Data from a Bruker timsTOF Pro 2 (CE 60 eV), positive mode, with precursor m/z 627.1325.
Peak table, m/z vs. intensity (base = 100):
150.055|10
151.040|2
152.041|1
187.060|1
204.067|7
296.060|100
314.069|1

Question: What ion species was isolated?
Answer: [2M+H]+
Question: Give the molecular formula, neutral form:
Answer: C13H15NO6S
Question: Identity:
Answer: 4-(1,1-dioxo-1lambda6-thiolane-2-amido)-2-methoxybenzoic acid
Question: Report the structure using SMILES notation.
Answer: COc1cc(NC(=O)C2CCCS2(=O)=O)ccc1C(=O)O
